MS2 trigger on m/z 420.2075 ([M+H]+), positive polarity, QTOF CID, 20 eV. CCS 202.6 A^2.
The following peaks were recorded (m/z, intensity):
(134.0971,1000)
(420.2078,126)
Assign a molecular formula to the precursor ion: C20H30N5O3S+. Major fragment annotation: 134.0971 C9H12N+. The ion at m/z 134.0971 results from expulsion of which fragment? C11H18N4O3S. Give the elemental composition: C20H29N5O3S. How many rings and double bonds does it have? 9. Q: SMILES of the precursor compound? Cc1cc(NC(=O)CN(C)Cc2ccccc2N(C)C)n(C2CCS(=O)(=O)C2)n1.
